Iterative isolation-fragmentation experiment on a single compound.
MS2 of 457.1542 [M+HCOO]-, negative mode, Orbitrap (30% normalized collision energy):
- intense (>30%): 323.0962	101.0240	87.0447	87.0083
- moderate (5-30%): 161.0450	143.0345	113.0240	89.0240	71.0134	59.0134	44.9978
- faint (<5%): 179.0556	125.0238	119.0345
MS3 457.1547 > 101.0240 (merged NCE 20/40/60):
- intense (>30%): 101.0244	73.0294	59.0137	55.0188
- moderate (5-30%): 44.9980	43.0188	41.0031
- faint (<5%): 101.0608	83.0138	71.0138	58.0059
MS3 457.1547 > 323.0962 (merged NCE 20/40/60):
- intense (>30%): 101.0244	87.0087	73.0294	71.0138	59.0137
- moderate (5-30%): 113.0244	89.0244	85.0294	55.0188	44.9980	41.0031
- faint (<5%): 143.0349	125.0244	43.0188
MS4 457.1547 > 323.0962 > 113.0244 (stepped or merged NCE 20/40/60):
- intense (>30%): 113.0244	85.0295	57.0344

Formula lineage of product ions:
C17H29O14- -(C13H24O11)-> C4H5O3-
C17H29O14- -(C5H10O4)-> C12H19O10- -(C7H14O7)-> C5H5O3-
Question: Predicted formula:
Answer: C16H28O12
Question: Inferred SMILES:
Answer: CC(C)C(=O)OCC1OC(OC2OC(CO)C(O)C(O)C2O)C(O)C(O)C1O
